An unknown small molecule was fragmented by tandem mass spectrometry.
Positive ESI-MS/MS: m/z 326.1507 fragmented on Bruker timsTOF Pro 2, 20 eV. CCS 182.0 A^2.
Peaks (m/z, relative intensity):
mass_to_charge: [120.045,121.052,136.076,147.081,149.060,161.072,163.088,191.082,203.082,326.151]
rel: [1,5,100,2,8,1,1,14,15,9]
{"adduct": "[M+H]+", "formula": "C18H19N3O3", "smiles": "CCOc1ccc(-c2nnc(CNc3ccccc3OC)o2)cc1"}
